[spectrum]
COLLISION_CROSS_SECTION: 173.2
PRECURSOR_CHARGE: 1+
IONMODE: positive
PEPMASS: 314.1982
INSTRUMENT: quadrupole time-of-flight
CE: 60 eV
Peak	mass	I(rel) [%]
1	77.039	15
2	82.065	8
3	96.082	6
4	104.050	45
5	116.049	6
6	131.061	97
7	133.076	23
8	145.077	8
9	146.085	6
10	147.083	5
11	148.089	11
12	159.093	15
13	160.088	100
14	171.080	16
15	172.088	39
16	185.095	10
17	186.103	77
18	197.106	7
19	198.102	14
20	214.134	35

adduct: [M+H]+
neutral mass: 313.1903
candidate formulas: C17H23N5O (+2.1 ppm), C12H29FN3O3P (-6.8 ppm), C11H28ClN5O3 (+9.1 ppm); 17 CHNOPSFCl formulas within 10 ppm
formula: C17H23N5O
groups: lactam, secondary amine, nitrile, pyridine, piperidine, piperazine
name: 4,6-dimethyl-2-[3-(2-oxopiperazin-1-yl)piperidin-1-yl]pyridine-3-carbonitrile
smiles: C1CC(N2CCNCC2=O)CN(c2nc(C)cc(C)c2C#N)C1
